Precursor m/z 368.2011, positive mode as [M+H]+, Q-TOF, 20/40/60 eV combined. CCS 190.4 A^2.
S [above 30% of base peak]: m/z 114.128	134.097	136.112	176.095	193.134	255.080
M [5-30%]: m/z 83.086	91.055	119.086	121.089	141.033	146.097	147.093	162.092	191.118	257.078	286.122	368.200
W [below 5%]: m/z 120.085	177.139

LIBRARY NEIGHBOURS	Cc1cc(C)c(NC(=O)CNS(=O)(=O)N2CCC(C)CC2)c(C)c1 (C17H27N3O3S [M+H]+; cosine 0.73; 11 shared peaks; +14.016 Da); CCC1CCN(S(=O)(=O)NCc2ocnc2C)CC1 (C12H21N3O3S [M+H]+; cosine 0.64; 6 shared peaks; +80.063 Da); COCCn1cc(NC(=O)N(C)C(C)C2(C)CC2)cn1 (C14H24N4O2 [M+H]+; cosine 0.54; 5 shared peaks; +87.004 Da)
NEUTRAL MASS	367.1930
CANDIDATE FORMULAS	C13H24F3N7O2 (-1.5 ppm), C18H29N3O3S (+2.3 ppm), C14H28F2N5O2P (-2.8 ppm); 44 CHNOPSFCl formulas within 10 ppm
FORMULA	C18H29N3O3S
SMILES	Cc1cc(C)c(NC(=O)CNS(=O)(=O)N(C)C2CCCCC2)c(C)c1
